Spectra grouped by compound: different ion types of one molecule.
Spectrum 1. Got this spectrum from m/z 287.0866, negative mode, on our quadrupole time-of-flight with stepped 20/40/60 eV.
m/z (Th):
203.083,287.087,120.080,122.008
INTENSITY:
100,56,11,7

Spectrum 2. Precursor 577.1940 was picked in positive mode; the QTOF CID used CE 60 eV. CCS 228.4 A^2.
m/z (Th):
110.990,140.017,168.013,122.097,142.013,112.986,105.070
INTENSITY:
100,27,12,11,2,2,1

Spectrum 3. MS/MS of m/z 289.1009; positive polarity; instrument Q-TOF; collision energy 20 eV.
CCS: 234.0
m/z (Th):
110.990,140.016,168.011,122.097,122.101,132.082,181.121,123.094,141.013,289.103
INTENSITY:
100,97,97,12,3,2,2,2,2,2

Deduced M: 288.0939 from 287.0866 as [M-H]-; 288.0934 from 577.1940 as [2M+H]+; 288.0936 from 289.1009 as [M+H]+.
1. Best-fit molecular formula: C15H16N2O2S
2. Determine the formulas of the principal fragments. from the [M+H]+ precursor, 168.011 C7H6NO2S+; 140.016 C6H6NOS+; 122.097 C8H12N+; 110.990 C5H3OS+
3. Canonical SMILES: Cc1cccc(C)c1NC(=O)CNC(=O)c1cccs1
